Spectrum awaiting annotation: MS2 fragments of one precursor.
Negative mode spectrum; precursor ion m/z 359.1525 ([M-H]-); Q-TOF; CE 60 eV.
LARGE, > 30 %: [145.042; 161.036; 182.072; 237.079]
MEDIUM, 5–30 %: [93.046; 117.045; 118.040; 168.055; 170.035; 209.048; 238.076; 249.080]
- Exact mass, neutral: 360.1586
- Which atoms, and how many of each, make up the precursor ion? C21H19N4O2-
- Which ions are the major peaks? 237.079 C13H9N4O-, 209.048 C11H5N4O-, 182.072 C11H8N3-, 161.036 C8H5N2O2-, 145.042 C8H5N2O-
- What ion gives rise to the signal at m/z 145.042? C8H5N2O-
- Which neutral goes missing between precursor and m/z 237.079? C8H10O
- Composition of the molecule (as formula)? C21H20N4O2
- Note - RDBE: 14
- Detected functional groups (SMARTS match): amide; benzene ring
- Output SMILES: Cc1cnc(C(=O)Nc2ccccc2C(=O)NCCc2ccccc2)cn1
- Compound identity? 5-methyl-N-{2-[(2-phenylethyl)carbamoyl]phenyl}pyrazine-2-carboxamide
